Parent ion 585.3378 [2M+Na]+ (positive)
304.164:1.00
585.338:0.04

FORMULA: C14H23N3O3
FRAGMENTS: 304.164 C14H23N3NaO3+
RDBE: 5
INSTRUMENT: Bruker timsTOF Pro 2
COLLISION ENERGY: 20 eV
CCS: 252.8
